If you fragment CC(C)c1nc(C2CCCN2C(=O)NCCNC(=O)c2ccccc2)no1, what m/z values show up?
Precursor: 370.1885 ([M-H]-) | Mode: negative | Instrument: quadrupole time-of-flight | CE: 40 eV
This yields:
abundant [>30%]:
86.062, 111.057
less abundant [5-30%]:
93.047, 180.113, 180.119
low abundance [<5%]:
163.087, 370.184
